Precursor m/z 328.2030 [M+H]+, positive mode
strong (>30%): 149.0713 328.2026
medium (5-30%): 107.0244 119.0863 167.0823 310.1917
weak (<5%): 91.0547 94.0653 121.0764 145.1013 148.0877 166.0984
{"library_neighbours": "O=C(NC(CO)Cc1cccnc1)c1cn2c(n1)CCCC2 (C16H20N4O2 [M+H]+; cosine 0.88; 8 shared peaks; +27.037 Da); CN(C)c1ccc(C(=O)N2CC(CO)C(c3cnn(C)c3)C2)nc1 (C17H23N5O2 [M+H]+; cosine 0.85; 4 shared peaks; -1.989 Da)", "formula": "C19H25N3O2", "fragments": "149.0713 C8H9N2O+, 119.0863 C9H11+, 107.0244 C5H3N2O+", "groups": "amide, alcohol, benzene ring, imidazole", "smiles": "Cc1ccc(CC(CO)NC(=O)c2cn3c(n2)CCCC3)cc1C", "instrument": "Bruker timsTOF Pro 2", "collision_energy": "20/40/60 eV combined", "ccs": "183.3"}
